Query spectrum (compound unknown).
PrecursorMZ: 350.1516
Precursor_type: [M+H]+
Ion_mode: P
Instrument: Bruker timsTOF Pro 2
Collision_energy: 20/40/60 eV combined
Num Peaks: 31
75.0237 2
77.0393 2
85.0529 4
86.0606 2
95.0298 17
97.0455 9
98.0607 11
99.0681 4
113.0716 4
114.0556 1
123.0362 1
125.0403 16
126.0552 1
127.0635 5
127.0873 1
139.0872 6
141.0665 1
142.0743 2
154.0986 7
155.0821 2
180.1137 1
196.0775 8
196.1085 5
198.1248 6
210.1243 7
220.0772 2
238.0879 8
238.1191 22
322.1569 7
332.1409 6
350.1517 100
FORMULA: C17H20FN3O4
SMILES: C1CN(C(=O)COc2ccc(F)cc2)CC(c2nnc(C(C)C)o2)O1
